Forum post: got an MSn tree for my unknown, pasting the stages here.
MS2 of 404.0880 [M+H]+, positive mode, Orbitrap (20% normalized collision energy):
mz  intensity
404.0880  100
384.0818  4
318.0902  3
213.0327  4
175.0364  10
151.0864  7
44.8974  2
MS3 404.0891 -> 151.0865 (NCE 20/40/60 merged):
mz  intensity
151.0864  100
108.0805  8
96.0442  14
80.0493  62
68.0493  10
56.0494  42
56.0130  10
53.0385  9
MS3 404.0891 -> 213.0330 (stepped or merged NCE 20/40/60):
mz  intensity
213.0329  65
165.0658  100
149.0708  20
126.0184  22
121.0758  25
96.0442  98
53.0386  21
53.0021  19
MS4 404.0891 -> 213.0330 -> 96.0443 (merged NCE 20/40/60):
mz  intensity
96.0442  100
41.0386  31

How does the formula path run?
C16H17F3N3O4S+ -(C8H6F3NO3S)-> C8H11N2O+
C16H17F3N3O4S+ -(C8H8F3NO)-> C8H9N2O3S+
Formula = C16H16F3N3O4S
Smiles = O=C1NCCCn2cc(S(=O)(=O)NCc3ccc(OC(F)(F)F)cc3)cc21
Name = 1-OXO-N-{[4-(TRIFLUOROMETHOXY)PHENYL]METHYL}-1H,2H,3H,4H,5H-PYRROLO[1,2-A][1,4]DIAZEPINE-8-SULFONAMIDE
